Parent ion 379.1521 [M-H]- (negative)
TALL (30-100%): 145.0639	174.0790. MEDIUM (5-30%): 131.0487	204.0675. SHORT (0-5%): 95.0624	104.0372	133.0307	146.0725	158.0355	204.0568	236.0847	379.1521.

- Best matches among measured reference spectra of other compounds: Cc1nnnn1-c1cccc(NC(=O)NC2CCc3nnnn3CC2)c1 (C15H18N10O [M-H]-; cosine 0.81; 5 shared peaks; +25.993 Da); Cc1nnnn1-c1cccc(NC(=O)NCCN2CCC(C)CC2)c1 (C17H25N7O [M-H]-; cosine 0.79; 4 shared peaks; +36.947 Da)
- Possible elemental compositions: C19H20N6O3 (-0.8 ppm), C13H25ClF4N4O2 (-2.2 ppm), C15H28N2O7S (-6.2 ppm), C15H24N8S2 (+7.5 ppm); 104 CHNOPSFCl formulas within 10 ppm
- Chemical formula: C19H20N6O3
- Top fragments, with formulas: 204.0675 C11H10NO3-; 174.0790 C8H8N5-; 133.0307 C8H5O2-
- 2D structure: Cc1nnnn1-c1cccc(NC(=O)c2ccccc2OCC(=O)N(C)C)c1
- Instrument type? Bruker timsTOF Pro 2
- Which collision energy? stepped 20/40/60 eV
- CCS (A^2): 199.5
